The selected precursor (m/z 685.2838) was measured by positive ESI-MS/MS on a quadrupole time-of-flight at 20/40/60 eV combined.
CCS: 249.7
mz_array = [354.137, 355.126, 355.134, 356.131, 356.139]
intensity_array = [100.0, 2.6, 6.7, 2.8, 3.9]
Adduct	[2M+Na]+
Neutral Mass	331.1467
Formula	C16H21N5OS
Fragments	354.137 C16H21N5NaOS+
Rdbe	9
